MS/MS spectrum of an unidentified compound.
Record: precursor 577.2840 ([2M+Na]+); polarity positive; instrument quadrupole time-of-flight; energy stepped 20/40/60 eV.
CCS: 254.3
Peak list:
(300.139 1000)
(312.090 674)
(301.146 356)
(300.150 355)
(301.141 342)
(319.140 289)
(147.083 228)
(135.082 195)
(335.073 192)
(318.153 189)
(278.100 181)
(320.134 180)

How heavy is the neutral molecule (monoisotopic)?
277.1478
Which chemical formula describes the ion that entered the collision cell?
C32H40F2N2NaO4+
Identify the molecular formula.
C16H20FNO2
Number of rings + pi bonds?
7
Groups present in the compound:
amide; benzene ring
Can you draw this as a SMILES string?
Cc1cc2c(cc1C)C(C(=O)NC1CC(C)(F)C1)CO2
Putative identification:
N-(3-fluoro-3-methylcyclobutyl)-5,6-dimethyl-2,3-dihydro-1-benzofuran-3-carboxamide
